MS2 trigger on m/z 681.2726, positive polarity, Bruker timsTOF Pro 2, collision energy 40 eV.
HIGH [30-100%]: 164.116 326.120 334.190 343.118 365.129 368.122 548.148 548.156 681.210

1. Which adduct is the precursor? [2M+Na]+
2. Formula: C19H20FNO3
